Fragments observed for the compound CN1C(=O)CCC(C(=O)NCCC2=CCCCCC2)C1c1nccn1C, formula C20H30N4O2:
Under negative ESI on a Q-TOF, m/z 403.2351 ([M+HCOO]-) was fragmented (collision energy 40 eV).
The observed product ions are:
strong (>30%): 234.1497 [C14H20NO2-] 300.2077 [C18H26N3O-] 357.2268 [C20H29N4O2-]
medium (5-30%): 112.0401 [C5H6NO2-]
weak (<5%): 108.0454 [C6H6NO-] 135.0946 [C8H11N2-] 147.0778 161.0685 178.0975 [C9H12N3O-] 192.1151 [C10H14N3O-] 192.1413 [C12H18NO-] 272.1777 [C16H22N3O-]
CCS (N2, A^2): 197.1
